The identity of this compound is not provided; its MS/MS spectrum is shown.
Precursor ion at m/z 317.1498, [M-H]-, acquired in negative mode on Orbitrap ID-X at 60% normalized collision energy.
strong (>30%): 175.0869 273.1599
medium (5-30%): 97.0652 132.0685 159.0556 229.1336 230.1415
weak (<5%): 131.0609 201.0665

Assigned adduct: [M-H]-. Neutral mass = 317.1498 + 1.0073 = 318.1571 Da.
Accurate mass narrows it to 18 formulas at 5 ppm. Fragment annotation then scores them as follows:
C13H26F3O3P -0.3 ppm, 89%
C10H19FN8O3 +2.1 ppm, 79%
C17H22N2O4 -2.8 ppm, 100%
C8H24FN6O4P -3.1 ppm, 98%
C10H22N8O2S -4.9 ppm, 81%
Fragments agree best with C17H22N2O4, which has 8 rings plus double bonds and a -2.8 ppm error.
Which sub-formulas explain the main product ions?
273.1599 C16H21N2O2-, loss of carbon dioxide (CO2)
229.1336 C14H17N2O-, loss of C3H4O3
175.0869 C10H11N2O-, loss of C7H10O3
159.0556 C9H7N2O-, loss of C8H14O3
132.0685 C8H8N2-, loss of C9H13O4
131.0609 C8H7N2-, loss of C9H14O4
97.0652 C6H9O-, loss of C11H12N2O3
Record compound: 5-[(1-acetyl-2,3-dihydro-1H-indol-5-yl)amino]-3,3-dimethyl-5-oxopentanoic acid [C17H22N2O4] CC(=O)N1CCc2cc(NC(=O)CC(C)(C)CC(=O)O)ccc21
Class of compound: Organoheterocyclic compounds > Indoles and derivatives
